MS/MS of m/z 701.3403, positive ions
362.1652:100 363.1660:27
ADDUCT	[2M+Na]+
NEUTRAL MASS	339.1758
FORMULA	C17H23F2N3O2
SMILES	CC1CCOCCN1C(=O)NC1CCN(c2ccc(F)cc2F)C1
INSTRUMENT	Bruker timsTOF Pro 2
COLLISION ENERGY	stepped 20/40/60 eV
CCS	249.5
